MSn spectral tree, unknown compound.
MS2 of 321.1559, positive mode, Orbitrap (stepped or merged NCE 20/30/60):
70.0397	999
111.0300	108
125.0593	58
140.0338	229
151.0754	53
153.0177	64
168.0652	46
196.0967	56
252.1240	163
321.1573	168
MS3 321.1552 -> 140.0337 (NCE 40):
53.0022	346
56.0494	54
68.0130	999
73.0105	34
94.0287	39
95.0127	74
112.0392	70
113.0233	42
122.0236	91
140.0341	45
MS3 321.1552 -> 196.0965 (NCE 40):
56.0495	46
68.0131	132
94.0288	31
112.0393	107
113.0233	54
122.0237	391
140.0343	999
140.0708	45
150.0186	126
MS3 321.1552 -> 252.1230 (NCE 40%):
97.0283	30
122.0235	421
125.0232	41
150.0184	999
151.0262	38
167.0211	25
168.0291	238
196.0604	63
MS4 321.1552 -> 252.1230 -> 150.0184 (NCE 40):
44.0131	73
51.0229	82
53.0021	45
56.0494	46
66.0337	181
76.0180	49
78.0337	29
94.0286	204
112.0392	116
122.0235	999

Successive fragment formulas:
C15H21N4O4+ -(C5H7N3O)-> C10H14NO3+
C15H21N4O4+ -(C2H3N3)-> C13H18NO4+
What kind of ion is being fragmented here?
[M+H]+
Provide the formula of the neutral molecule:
C15H20N4O4
What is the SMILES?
CCOc1cc(C(=O)Nn2cnnc2)cc(OCC)c1OCC
